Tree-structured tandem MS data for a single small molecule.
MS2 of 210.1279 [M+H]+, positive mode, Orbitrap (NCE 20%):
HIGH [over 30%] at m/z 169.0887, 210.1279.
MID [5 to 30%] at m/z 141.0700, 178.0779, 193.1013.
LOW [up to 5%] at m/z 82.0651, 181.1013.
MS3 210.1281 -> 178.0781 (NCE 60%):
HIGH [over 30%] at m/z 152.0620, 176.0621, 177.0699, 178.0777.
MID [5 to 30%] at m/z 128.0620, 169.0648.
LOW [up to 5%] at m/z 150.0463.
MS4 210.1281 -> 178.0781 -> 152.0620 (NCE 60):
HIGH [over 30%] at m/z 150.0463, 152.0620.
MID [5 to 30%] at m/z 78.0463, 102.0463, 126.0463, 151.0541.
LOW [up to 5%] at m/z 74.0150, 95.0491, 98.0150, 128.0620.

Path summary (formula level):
C15H16N+ -(CH6N)-> C14H10+ -(C2H2)-> C12H8+
{"formula": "C15H15N", "name": "Centanafadine", "smiles": "c1ccc2cc(C34CNCC3C4)ccc2c1"}
